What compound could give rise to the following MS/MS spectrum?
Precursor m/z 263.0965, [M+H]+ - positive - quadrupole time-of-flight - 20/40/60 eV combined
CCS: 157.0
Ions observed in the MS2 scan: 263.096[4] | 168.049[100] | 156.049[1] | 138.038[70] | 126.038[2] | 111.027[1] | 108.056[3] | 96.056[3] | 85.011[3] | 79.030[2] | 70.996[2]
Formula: C12H14N4OS
Smiles: c1cnc(NCCc2nc3c(s2)COCC3)cn1
